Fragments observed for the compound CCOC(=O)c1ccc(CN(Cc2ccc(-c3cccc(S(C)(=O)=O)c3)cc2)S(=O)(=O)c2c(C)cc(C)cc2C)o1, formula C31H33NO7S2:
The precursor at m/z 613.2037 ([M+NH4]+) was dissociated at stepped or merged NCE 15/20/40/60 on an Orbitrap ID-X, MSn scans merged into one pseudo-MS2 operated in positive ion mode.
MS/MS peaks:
	125.0232, 999 "C6H5O3+"
	153.0545, 881 "C8H9O3+"
	165.0699, 702 "C13H9+"
	79.0177, 647 "C5H3O+"
	245.0632, 622 "C14H13O2S+"
	166.0777, 447 "C13H10+"
	51.0229, 421 "C4H3+"
	97.0283, 232 "C5H5O2+"
	69.0334, 184 "C4H5O+"
	119.0854, 129 "C9H11+"
	164.0621, 95 "C13H8+"
	91.0541, 86 "C7H7+"
	137.0960, 83
	163.0542, 83 "C13H7+"
	212.0742, 82 "C10H14NO2S+"
	140.0341, 75
	273.1491, 70
	53.0386, 54 "C4H5+"
	168.0655, 53 "C8H10NO3+"
	183.0475, 49 "C9H11O2S+"
